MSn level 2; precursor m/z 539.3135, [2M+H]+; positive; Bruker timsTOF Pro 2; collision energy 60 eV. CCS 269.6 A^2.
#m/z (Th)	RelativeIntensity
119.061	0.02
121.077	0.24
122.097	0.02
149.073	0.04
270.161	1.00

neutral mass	269.1528
precursor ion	C32H39N6O2+
fragments	270.161 C16H20N3O+, 149.073 C8H9N2O+, 121.077 C7H9N2+
formula	C16H19N3O
rdbe	9
groups	amide, benzene ring, imidazole
smiles	O=C(Nc1cc(C)ccc1C)C1CCn2ccnc2C1
